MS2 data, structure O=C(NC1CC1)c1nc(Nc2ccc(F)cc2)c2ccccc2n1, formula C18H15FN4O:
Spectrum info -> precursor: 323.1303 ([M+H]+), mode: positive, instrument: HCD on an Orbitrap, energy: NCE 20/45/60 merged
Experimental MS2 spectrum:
ABUNDANT, above 30% of base peak	238.0775 323.1300
LESS ABUNDANT, 5-30%	110.0397 256.0881
LOW ABUNDANCE, below 5%	92.0491 123.0349 218.0713 305.1197
